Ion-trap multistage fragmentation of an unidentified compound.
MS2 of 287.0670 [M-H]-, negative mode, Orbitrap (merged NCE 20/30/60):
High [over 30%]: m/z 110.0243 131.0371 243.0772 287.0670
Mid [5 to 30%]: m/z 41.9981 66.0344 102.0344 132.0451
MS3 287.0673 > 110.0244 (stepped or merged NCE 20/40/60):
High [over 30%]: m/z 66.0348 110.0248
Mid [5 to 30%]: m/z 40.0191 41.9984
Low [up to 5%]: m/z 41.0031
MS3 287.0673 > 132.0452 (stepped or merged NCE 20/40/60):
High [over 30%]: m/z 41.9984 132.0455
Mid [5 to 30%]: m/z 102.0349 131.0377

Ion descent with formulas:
C14H11N2O5- -(C9H7NO3)-> C5H4NO2-
C14H11N2O5- -(C6H5NO4)-> C8H6NO-
formula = C14H12N2O5
smiles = O=C1CCC(N2Cc3ccc(C(=O)O)cc3C2=O)C(=O)N1
